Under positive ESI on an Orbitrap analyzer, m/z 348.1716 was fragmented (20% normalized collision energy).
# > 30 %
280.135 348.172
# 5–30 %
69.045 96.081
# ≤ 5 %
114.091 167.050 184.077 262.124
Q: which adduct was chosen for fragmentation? [M+H]+. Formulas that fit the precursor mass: C16H24F3N3S (+0.1 ppm), C18H22FN3O3 (-0.6 ppm), C19H26NO3P (-2.0 ppm), C20H26ClNO2 (-2.5 ppm), C13H26ClN7S (-4.5 ppm); 24 CHNOPSFCl formulas within 5 ppm. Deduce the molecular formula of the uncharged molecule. C18H22FN3O3. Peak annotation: 280.135 C15H19FNO3+; 262.124 C15H17FNO2+; 184.077 C9H11FNO2+; 96.081 C6H10N+; 69.045 C3H5N2+. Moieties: amide; alcohol; benzene ring; imidazole; aryl fluoride. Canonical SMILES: O=C(CCOc1ccccc1F)NC1CC(Cn2ccnc2)CC1O. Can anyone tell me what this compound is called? rac-3-(2-fluorophenoxy)-N-[(1R,2R)-2-hydroxy-4-[(1H-imidazol-1-yl)methyl]cyclopentyl]propanamide.
